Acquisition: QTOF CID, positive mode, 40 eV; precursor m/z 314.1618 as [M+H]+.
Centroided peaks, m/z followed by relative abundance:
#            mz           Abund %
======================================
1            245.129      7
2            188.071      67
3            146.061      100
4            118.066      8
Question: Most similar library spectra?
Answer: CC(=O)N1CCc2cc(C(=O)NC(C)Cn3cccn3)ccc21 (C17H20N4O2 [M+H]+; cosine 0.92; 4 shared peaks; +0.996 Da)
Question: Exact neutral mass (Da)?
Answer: 313.1539
Question: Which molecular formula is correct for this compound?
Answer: C16H19N5O2
Question: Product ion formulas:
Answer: 245.129 C14H17N2O2+, 188.071 C11H10NO2+, 146.061 C9H8NO+, 118.066 C8H8N+
Question: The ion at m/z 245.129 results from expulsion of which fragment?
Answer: C2H3N3
Question: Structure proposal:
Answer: CC(=O)N1CCc2cc(C(=O)NCCCn3cncn3)ccc21
